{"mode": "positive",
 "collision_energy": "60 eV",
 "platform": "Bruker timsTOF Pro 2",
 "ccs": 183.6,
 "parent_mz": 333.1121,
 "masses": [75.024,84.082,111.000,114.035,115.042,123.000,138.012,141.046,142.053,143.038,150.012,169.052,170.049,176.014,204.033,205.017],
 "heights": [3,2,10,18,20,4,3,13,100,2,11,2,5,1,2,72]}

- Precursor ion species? [M+H]+
- What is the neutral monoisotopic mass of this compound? 332.1040
- Precursor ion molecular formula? C16H18ClN4O2+
- Which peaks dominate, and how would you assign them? 205.017 C10H6ClN2O+; 142.053 C9H6N2+; 111.000 C6H4Cl+
- What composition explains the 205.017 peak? C10H6ClN2O+
- What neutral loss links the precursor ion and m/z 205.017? C6H12N2O
- Give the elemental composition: C16H17ClN4O2
- What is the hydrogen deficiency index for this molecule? 10
- What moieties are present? amide, lactam, benzene ring, pyrazole, aryl chloride
- Proposed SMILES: O=C1CCCC(CNC(=O)c2ccn(-c3ccccc3Cl)n2)N1
